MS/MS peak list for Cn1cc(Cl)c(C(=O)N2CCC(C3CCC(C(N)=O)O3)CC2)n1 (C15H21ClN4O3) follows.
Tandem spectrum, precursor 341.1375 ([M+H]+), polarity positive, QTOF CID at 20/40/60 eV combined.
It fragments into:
143.0014	100
160.0281	4
164.1082	2
172.0280	5
181.1345	3
296.1168	13
341.1388	80
